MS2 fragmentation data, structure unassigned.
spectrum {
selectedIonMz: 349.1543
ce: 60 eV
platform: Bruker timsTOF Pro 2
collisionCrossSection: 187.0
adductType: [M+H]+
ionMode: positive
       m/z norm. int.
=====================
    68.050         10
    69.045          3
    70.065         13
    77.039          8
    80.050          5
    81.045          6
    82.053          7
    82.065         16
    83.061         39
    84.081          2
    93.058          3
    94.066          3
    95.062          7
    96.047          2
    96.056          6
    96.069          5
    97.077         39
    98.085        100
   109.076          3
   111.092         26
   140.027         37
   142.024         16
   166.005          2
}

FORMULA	C16H21ClN6O
NAME	N-(2-chlorophenyl)-2-{4-[(1-methyl-1H-1,2,3-triazol-5-yl)methyl]piperazin-1-yl}acetamide
SMILES	Cn1nncc1CN1CCN(CC(=O)Nc2ccccc2Cl)CC1
